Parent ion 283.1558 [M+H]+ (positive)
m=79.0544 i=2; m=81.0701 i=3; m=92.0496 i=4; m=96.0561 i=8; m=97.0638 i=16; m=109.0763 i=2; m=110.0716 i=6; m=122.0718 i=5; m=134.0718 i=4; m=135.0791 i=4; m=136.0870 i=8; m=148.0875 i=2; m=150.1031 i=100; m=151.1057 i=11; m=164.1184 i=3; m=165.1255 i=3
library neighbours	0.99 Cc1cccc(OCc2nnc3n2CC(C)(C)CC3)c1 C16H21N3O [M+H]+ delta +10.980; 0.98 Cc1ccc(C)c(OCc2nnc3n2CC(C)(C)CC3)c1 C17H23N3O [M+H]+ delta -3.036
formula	C16H18N4O
smiles	CC1(C)CCc2nnc(COc3ccc(C#N)cc3)n2C1
name	4-({6,6-dimethyl-5H,6H,7H,8H-[1,2,4]triazolo[4,3-a]pyridin-3-yl}methoxy)benzonitrile
instrument	Bruker timsTOF Pro 2
collision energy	60 eV
ccs	174.5
